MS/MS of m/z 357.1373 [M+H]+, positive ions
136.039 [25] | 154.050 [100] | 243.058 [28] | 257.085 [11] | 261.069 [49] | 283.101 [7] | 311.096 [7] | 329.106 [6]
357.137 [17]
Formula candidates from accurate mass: C18H20N4O2S (-1.9 ppm), C10H22ClFN8OS (-2.7 ppm), C15H22Cl2N6 (+4.8 ppm); 42 CHNOPSFCl formulas within 5 ppm. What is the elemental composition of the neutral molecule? C18H20N4O2S. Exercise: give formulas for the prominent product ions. 329.106 C16H17N4O2S+; 311.096 C16H15N4OS+; 283.101 C15H15N4S+; 257.085 C13H13N4S+. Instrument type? Orbitrap ID-X. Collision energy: NCE 30%.
